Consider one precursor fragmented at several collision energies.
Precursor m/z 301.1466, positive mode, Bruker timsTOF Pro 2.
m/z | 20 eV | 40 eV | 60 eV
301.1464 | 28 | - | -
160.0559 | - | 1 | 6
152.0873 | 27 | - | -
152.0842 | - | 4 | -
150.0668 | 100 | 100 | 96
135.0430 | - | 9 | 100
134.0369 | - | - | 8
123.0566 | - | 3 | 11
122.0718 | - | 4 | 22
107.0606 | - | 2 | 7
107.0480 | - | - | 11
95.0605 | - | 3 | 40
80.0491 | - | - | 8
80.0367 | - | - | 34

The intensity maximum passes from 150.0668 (C7H8N3O+) at low energy to 135.0430 (C6H5N3O+) at high energy.
1. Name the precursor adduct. [M+H]+
2. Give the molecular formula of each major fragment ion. 152.0873 C9H11FN+, 150.0668 C7H8N3O+, 135.0430 C6H5N3O+, 122.0718 C6H8N3+, 95.0605 C5H7N2+, 80.0367 C4H4N2+
3. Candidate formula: C16H17FN4O
4. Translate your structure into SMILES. CCc1ncc(NC(=O)N2CCc3ccc(F)cc3C2)cn1
